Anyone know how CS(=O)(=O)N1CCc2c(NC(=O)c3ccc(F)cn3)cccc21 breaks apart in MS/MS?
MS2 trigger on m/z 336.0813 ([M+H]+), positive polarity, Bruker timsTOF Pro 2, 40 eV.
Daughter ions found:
Tall (above 30% of base peak):
96.0251; 256.0890
Medium (5-30%):
124.0201; 133.0768; 161.0722; 212.0762; 238.0784; 239.0845
